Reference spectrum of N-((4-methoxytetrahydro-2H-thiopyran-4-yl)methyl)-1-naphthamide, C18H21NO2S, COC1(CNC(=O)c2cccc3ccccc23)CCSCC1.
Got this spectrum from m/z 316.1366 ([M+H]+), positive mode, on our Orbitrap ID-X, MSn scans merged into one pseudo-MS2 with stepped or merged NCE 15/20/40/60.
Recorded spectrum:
51.0229 71
75.0228 46
77.0385 120
79.0542 222
85.0106 40
91.0541 31
95.0491 81
113.0419 325
117.0698 31
126.0463 74
127.0541 204
145.0648 339
155.0492 999
284.1107 961
316.1368 73
